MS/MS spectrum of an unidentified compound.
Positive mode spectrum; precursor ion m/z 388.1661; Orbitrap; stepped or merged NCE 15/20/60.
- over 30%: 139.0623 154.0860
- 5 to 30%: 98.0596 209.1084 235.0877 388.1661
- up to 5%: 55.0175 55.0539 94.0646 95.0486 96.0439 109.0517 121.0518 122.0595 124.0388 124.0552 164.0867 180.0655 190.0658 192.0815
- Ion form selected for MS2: [M+H]+
- For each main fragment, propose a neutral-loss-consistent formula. 235.0877 C12H12FN2O2+, 209.1084 C11H14FN2O+, 192.0815 C11H11FNO+, 154.0860 C8H12NO2+, 139.0623 C7H9NO2+, 121.0518 C7H7NO+, 98.0596 C5H8NO+, 94.0646 C6H8N+
- Molecular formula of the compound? C20H22FN3O4
- Ring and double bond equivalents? 11
- What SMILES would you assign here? COc1cccc(NC(=O)NCC2CC(=O)N(c3ccc(F)cc3)C2)c1OC
